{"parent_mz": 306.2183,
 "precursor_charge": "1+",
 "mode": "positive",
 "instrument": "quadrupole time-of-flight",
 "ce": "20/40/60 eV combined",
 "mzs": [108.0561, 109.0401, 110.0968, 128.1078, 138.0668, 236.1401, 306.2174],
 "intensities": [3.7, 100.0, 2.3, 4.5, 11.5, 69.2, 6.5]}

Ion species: [M+H]+. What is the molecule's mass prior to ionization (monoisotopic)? 305.2103. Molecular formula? C17H27N3O2. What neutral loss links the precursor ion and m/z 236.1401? C5H10. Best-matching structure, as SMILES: CCC(CC)n1nc(C)cc1C(=O)N1CC(C2CCOC2)C1. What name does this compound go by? 3-methyl-5-[3-(oxolan-3-yl)azetidine-1-carbonyl]-1-(pentan-3-yl)-1H-pyrazole.
